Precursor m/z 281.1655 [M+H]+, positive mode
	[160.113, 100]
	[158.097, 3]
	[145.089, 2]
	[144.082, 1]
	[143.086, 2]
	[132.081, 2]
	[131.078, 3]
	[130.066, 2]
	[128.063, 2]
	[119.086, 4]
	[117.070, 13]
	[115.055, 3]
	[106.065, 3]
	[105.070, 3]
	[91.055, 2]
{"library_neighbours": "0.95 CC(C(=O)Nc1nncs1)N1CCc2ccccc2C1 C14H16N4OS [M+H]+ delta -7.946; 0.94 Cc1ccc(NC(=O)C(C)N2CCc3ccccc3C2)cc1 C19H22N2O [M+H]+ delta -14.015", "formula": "C18H20N2O", "precursor_ion": "C18H21N2O+", "fragments": "160.113 C11H14N+; 119.086 C9H11+; 117.070 C9H9+", "diagnostic_ions": "91.055 = benzyl/tropylium", "groups": "amide; tertiary amine; benzene ring", "smiles": "CC(C(=O)Nc1ccccc1)N1CCc2ccccc2C1", "instrument": "Bruker timsTOF Pro 2", "collision_energy": "40 eV", "ccs": "169.8"}
